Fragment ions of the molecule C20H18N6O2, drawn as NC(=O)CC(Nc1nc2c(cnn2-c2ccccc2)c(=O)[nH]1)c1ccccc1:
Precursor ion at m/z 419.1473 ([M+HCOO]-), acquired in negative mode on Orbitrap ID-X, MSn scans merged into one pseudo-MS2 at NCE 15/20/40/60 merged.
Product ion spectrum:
41.0143|11%;
65.0143|6% <C3HN2->;
65.9984|4% <C3NO->;
141.0457|14%;
152.0718|6%;
183.0675|4% <C10H7N4->;
226.0733|100% <C11H8N5O->;
373.1403|60% <C20H17N6O2->
